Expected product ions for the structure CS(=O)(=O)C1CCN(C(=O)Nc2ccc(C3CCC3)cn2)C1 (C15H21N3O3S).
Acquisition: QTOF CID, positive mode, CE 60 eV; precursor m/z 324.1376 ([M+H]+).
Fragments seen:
    70.066,39
    77.039,60
    78.035,93
    104.050,520
    147.056,999
    150.059,22
    175.087,116
CCS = 179.0
